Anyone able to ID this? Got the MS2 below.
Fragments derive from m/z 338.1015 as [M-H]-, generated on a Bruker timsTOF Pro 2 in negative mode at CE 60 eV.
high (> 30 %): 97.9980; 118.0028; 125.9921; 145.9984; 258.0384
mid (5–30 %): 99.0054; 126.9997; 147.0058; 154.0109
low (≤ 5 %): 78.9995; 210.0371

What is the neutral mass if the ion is [M-H]-? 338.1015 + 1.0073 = 339.1088 Da.
Accurate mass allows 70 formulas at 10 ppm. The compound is C17H16F3NO3 (+1.6 ppm, 9 rings plus double bonds).
Assigned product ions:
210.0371 C10H6F2NO2-, loss of C7H9FO
154.0109 C7H2F2NO-, loss of C10H13FO2
147.0058 C6H2F3O-, loss of C11H13NO2
145.9984 C6HF3O-, loss of C11H14NO2
126.9997 C6HF2O-, loss of C11H14FNO2
118.0028 C5HF3-, loss of C12H14NO3
99.0054 C5HF2-, loss of C12H14FNO3
Correct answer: C(O)CC(c1ccccc1)N(C)C(=O)c1cc(F)c(F)c(O)c1F with formula C17H16F3NO3
